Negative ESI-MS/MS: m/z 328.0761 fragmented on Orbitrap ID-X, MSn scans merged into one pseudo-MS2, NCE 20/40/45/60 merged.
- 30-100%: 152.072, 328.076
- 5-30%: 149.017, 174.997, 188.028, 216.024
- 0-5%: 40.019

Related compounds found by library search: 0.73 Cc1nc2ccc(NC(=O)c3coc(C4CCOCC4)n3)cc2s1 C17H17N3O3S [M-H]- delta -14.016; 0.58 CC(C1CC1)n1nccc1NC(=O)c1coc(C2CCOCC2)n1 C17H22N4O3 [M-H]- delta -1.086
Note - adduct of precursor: [M-H]-
Molecule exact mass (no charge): 329.0834
Chemical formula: C16H15N3O3S
Substance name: N-(1,3-benzothiazol-6-yl)-2-(oxan-4-yl)-1,3-oxazole-4-carboxamide
Elucidated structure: O=C(Nc1ccc2ncsc2c1)c1coc(C2CCOCC2)n1
